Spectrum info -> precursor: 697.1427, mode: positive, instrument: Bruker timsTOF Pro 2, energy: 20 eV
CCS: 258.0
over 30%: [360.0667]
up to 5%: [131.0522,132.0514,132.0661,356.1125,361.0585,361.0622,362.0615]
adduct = [2M+Na]+
formula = C19H15NO3S
groups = sulfonamide, benzene ring, furan
smiles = O=S(=O)(NCc1cc2ccccc2o1)c1ccc2ccccc2c1
name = N-[(1-benzofuran-2-yl)methyl]naphthalene-2-sulfonamide
